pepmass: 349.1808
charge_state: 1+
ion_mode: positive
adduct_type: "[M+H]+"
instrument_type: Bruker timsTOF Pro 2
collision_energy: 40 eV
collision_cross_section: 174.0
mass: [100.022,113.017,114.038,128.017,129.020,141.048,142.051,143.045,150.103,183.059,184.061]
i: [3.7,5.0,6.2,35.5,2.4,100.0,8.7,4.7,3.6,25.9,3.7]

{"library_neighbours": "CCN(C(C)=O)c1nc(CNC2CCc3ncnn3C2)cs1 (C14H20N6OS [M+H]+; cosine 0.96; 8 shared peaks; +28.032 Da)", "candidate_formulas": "C16H24N6OS (+0.8 ppm), C14H26FN4O3P (+2.5 ppm), C11H24F4N6S (+4.6 ppm); 49 CHNOPSFCl formulas within 10 ppm", "formula": "C16H24N6OS", "groups": "amide, secondary amine, thiazole", "smiles": "CCc1nc2n(n1)CC(NCc1csc(N(CC)C(C)=O)n1)CC2"}
